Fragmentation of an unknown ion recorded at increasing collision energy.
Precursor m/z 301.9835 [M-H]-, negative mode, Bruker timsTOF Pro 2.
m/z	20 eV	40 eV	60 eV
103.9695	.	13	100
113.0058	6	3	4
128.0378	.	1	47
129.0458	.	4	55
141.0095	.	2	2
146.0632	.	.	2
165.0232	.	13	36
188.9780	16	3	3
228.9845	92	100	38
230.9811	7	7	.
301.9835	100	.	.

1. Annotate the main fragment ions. 188.9780 C7H6ClO2S-
2. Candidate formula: C10H10ClN3O2S2
3. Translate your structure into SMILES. Cc1ccc(S(=O)(=O)Nc2nnc(C)s2)c(Cl)c1
